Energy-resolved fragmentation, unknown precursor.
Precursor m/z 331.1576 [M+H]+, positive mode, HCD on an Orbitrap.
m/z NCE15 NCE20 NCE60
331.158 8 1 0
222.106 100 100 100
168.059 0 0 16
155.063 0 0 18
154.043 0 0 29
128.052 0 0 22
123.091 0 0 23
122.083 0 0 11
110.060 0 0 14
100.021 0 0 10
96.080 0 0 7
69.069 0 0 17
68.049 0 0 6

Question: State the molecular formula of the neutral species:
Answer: C17H22N4OS
Question: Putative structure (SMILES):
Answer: Cc1cnccc1OCC1CCN(c2nc(C3CC3)ns2)CC1
